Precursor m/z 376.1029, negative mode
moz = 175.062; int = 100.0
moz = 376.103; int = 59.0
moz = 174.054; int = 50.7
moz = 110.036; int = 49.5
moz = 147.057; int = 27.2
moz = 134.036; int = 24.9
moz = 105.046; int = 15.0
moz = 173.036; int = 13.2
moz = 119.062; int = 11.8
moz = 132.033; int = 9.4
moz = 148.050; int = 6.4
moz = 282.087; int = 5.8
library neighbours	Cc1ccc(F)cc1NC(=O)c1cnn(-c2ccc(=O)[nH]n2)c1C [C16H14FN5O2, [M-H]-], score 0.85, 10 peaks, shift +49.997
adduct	[M-H]-
candidate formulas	C17H14F3N5O2 (+0.6 ppm), C12H15ClF3N9 (+2.8 ppm), C10H24ClN5O6S (-9.0 ppm); 115 CHNOPSFCl formulas within 10 ppm
formula	C17H14F3N5O2
smiles	c1(=O)ccc(-n2ncc(C(=O)Nc3ccc(C)c(C(F)(F)F)c3)c2C)n[nH]1
instrument	Bruker timsTOF Pro 2
collision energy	40 eV
ccs	197.6
